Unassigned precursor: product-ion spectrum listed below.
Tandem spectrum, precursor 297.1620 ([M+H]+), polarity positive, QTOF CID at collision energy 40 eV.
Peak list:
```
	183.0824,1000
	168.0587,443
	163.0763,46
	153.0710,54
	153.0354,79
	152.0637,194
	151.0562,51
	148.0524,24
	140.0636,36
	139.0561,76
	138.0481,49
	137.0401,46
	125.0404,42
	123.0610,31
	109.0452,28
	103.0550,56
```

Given [M+H]+, one obtains M = 297.1620 - 1.0073 = 296.1547 Da.
Taking C15H21FN2O3 from the 27 candidates at 10 ppm (+3.7 ppm error, RDBE 6).
Fragment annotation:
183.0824 C10H12FO2+, loss of C5H10N2O
168.0587 C9H9FO2+, loss of C6H13N2O
153.0710 C9H10FO+, loss of C6H12N2O2
153.0354 C8H6FO2+, loss of C7H16N2O
152.0637 C9H9FO+, loss of C6H13N2O2
151.0562 C9H8FO+, loss of C6H14N2O2
139.0561 C8H8FO+, loss of C7H14N2O2
138.0481 C8H7FO+, loss of C7H15N2O2
137.0401 C8H6FO+, loss of C7H16N2O2
The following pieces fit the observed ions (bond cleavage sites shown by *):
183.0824 *C(C)c1cc(OC)c(OC)cc1F
153.0354 *c1cc(OC)c(OC)cc1F
Answer: C15H21FN2O3, C=C(C)CNC(=O)NC(C)c1cc(OC)c(OC)cc1F
